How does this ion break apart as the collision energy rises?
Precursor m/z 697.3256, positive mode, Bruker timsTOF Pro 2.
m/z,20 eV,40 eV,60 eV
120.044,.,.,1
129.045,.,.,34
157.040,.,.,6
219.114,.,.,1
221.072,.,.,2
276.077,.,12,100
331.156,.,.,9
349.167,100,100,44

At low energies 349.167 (C20H21N4O2+) dominates the spectrum; 276.077 (C16H10N3O2+) does so at high energies.
adduct	[2M+H]+
fragments	349.167 C20H21N4O2+, 276.077 C16H10N3O2+, 129.045 C8H5N2+
formula	C20H20N4O2
name	N-[3-(diethylcarbamoyl)phenyl]quinoxaline-2-carboxamide
smiles	CCN(CC)C(=O)c1cccc(NC(=O)c2cnc3ccccc3n2)c1
